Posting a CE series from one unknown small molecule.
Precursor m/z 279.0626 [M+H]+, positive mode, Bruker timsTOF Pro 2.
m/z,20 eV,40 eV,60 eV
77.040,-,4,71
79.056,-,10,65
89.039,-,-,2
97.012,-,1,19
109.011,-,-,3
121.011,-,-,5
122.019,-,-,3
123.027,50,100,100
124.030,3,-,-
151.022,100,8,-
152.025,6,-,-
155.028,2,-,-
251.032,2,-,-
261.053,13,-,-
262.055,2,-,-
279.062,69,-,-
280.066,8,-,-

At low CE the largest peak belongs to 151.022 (C8H7OS+); by high CE, 123.027 (C7H7S+) is largest.
Fragmentation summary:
261.053 C13H13N2S2+; 151.022 C8H7OS+; 123.027 C7H7S+; 97.012 C5H5S+
Molecular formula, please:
C13H14N2OS2
What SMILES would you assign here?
Cc1nc(NC(=O)c2sccc2C2CC2)sc1C
